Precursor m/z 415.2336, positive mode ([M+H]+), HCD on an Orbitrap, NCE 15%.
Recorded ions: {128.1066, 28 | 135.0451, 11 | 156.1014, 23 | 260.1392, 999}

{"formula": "C22H30N4O4", "fragments": "260.1392 C14H18N3O2+", "groups": "amide, methoxy, benzene ring, piperidine", "smiles": "CCC(C)C(NC(C)=O)C(=O)N1CCC(c2noc(-c3ccccc3OC)n2)CC1"}
